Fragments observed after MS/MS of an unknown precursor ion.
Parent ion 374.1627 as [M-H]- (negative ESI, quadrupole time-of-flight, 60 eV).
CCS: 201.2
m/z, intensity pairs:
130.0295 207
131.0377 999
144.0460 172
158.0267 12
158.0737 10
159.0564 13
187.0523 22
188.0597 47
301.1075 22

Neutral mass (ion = [M-H]-): 374.1627 + 1.0073 = 375.1700 Da.
Of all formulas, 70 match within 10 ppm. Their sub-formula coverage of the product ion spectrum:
C13H23ClFN9O +0.4 ppm, 100%
C21H21N5O2 +1.2 ppm, 100%
C16H24F3N5S -1.3 ppm, 99%
C15H27Cl2N7 -1.4 ppm, 99%
C18H22FN5O3 -1.8 ppm, 99%
Parsimony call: C21H21N5O2 (+1.2 ppm, RDBE 14) beats C13H23ClFN9O, which covers the fragments equally but needs more heteroatom kinds.
Subformula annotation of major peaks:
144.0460 C9H6NO-, loss of C12H14N4O
130.0295 C8H4NO-, loss of C13H16N4O
Explained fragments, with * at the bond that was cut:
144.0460 *c1cc2ccc(OC)cc2[nH]1
130.0295 *Oc1ccc2cc(*)[nH]c2c1
The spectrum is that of 6-methoxy-N-methyl-N-{1-[4-(1H-1,2,4-triazol-1-yl)phenyl]ethyl}-1H-indole-2-carboxamide, C21H21N5O2, SMILES COc1ccc2cc(C(=O)N(C)C(C)c3ccc(-n4cncn4)cc3)[nH]c2c1.
